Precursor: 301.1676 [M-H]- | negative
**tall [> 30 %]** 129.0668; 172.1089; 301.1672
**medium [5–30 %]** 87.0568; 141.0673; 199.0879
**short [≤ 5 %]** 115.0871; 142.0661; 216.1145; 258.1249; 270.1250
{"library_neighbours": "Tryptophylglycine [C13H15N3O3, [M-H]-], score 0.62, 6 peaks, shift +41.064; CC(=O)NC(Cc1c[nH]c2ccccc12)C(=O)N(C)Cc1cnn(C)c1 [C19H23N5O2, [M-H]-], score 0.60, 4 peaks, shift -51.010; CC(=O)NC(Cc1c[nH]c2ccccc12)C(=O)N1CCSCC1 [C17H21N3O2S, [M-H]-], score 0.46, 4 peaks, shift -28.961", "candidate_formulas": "C9H22N10S (-0.3 ppm), C8H24ClFN8O (+1.0 ppm), C13H23FN4O3 (-1.8 ppm), C16H22N4O2 (+2.0 ppm), C14H27N2O3P (-3.5 ppm); 15 CHNOPSFCl formulas within 10 ppm", "formula": "C16H22N4O2", "smiles": "CNCCC(=O)NC(Cc1c[nH]c2ccccc12)C(=O)NC", "instrument": "Bruker timsTOF Pro 2", "collision_energy": "20 eV", "ccs": "169.9"}
